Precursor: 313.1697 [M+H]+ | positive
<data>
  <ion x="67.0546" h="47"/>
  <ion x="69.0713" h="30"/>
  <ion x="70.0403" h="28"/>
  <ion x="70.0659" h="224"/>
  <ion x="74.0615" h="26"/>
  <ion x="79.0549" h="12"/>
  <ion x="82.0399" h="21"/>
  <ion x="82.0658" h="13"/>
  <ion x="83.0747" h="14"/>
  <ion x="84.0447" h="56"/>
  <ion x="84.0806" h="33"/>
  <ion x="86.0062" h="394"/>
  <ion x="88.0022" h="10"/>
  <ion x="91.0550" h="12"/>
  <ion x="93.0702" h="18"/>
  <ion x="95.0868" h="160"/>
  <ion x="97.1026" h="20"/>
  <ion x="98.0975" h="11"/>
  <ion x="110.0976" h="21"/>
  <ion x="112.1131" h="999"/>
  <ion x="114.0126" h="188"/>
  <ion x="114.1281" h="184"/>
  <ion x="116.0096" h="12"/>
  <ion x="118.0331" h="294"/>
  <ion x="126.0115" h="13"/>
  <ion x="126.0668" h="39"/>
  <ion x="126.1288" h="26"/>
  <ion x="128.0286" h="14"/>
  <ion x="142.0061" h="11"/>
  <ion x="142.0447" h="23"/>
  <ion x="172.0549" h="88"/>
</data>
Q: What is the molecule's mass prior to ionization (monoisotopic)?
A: 312.1620
Q: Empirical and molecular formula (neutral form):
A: C14H24N4O2S
Q: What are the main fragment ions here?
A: 118.0331 C4H8NOS+; 114.0126 C3H4N3S+; 112.1131 C7H14N+; 86.0062 C3H4NS+; 70.0659 C4H8N+
Q: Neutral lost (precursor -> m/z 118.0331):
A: C10H17N3O
Q: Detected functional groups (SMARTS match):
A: amide, methoxy, thioether, piperidine
Q: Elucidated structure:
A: c1nnc(SCC(=O)N2C(C)CCCC2C)n1CCOC
Q: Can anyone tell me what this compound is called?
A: 1-(2,6-dimethylpiperidin-1-yl)-2-{[4-(2-methoxyethyl)-4H-1,2,4-triazol-3-yl]sulfanyl}ethan-1-one
Q: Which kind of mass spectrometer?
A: Bruker timsTOF Pro 2
Q: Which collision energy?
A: 60 eV
Q: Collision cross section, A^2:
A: 175.1
